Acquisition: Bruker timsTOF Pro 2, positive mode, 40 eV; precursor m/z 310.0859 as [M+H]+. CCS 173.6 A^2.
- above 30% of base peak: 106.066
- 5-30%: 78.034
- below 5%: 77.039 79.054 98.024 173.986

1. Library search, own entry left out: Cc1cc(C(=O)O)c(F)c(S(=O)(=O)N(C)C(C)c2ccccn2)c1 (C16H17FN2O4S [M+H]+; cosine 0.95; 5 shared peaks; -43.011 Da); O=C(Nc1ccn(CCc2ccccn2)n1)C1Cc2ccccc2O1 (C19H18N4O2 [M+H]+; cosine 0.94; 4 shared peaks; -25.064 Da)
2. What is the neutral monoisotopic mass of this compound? 309.0783
3. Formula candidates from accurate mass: C13H15N3O4S (+1.0 ppm), C13H13ClFN5O (-2.1 ppm), C7H17F2N3O6S (-6.4 ppm); 57 CHNOPSFCl formulas within 10 ppm
4. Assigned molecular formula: C13H15N3O4S
5. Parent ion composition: C13H16N3O4S+
6. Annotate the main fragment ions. 173.986 C5H4NO4S+; 106.066 C7H8N+; 78.034 C5H4N+
7. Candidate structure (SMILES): CNS(=O)(=O)c1ccc(C(=O)NC(C)c2ccccn2)o1
8. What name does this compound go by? 5-(methylsulfamoyl)-N-[1-(pyridin-2-yl)ethyl]furan-2-carboxamide
